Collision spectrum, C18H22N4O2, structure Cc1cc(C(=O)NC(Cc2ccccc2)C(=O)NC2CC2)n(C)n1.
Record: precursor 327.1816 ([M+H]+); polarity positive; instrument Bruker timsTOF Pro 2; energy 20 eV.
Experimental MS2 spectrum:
123.0558 15 C6H7N2O+
242.1295 100 C14H16N3O+
270.1244 9 C15H16N3O2+
327.1823 17 C18H23N4O2+
